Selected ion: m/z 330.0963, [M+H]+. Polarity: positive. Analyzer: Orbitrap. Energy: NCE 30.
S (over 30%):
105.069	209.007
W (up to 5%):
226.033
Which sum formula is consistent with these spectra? C17H15NO6
Give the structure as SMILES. O=C(O)CCC(=O)Nc1ccc(Oc2ccc3c(c2)OCO3)cc1
Q: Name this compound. 4-[4-(1,3-benzodioxol-5-yloxy)anilino]-4-oxobutanoic acid
